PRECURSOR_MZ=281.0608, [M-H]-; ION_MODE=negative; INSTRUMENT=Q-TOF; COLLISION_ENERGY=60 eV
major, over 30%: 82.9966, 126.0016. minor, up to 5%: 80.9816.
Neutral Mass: 282.0674
Formula: C12H14N2O4S
Fragments: 126.0016 C5H4NOS-, 82.9966 C4H3S-
Smiles: NC(=O)c1csc(C(=O)N2CCCC(C(=O)O)C2)c1
